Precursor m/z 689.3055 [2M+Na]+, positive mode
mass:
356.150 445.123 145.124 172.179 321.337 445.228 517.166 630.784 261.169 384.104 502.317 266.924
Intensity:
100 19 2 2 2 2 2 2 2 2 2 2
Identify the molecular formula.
C18H23NO5
Report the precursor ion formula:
C36H46N2NaO10+
Resolved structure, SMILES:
Cc1cc2c(cc1C)C(C(=O)NCC1(C(=O)O)CCOCC1)CO2
Instrument:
Bruker timsTOF Pro 2
Collision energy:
60 eV
CCS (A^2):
245.2
